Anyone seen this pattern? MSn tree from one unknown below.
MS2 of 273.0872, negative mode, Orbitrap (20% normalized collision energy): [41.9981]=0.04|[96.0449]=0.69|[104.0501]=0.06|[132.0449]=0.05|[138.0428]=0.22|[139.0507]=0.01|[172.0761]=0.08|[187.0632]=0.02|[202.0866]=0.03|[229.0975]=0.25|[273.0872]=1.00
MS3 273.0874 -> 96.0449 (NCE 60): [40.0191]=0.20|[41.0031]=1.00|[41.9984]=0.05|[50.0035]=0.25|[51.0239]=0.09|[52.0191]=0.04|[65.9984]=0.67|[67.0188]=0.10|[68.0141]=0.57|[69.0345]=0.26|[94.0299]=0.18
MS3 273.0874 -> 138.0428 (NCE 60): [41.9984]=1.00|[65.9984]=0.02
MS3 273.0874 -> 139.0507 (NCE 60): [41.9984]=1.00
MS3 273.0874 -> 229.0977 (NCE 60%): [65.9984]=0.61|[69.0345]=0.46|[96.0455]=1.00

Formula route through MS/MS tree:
C14H13N2O4- -(C9H7NO3)-> C5H6NO-
C14H13N2O4- -(C8H7O2)-> C6H6N2O2-
C14H13N2O4- -(C8H6O2)-> C6H7N2O2-
C14H13N2O4- -(CO2)-> C13H13N2O2-
Question: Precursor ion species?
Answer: [M-H]-
Question: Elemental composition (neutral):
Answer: C14H14N2O4
Question: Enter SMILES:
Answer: Cc1noc(C)c1C(=O)NCc1cccc(C(=O)O)c1
